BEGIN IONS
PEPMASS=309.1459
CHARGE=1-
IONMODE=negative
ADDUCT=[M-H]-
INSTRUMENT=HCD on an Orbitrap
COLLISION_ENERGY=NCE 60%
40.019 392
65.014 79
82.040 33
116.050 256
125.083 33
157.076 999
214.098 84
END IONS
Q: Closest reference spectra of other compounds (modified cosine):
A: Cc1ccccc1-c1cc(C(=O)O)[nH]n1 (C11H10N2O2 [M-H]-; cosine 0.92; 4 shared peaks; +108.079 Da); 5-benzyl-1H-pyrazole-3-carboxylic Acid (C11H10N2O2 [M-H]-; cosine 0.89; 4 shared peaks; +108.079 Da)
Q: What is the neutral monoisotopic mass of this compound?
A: 310.1542
Q: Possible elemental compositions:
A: C15H28ClFOS (-0.5 ppm), C8H19F5N6O (-2.8 ppm), C16H18N6O (-3.3 ppm), C9H23N6O4P (+4.3 ppm), C13H27O6P (-4.3 ppm); 17 CHNOPSFCl formulas within 5 ppm
Q: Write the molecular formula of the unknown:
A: C16H18N6O
Q: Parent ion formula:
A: C16H17N6O-
Q: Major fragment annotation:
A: 214.098 C12H12N3O-, 157.076 C10H9N2-, 40.019 C2H2N-
Q: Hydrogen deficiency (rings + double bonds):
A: 11
Q: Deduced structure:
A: Cc1ccc(-c2cc(C(=O)N(C)Cc3n[nH]c(C)n3)[nH]n2)cc1
